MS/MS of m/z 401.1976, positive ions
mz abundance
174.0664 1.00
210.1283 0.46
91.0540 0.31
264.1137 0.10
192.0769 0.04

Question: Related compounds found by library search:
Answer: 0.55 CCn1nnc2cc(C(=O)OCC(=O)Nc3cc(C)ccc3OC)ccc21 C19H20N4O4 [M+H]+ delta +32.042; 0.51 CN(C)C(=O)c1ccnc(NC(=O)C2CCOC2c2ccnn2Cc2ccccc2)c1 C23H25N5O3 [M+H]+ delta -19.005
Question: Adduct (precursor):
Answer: [M+H]+
Question: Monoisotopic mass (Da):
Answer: 400.1899
Question: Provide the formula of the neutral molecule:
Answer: C24H24N4O2
Question: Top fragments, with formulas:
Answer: 264.1137 C16H14N3O+, 210.1283 C15H16N+, 174.0664 C9H8N3O+, 91.0540 C7H7+
Question: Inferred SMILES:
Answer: O=C(CCc1nc2ncccc2[nH]1)N(Cc1ccccc1)CC(O)c1ccccc1
Question: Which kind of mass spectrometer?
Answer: Orbitrap ID-X
Question: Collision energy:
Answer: 30% (normalized)
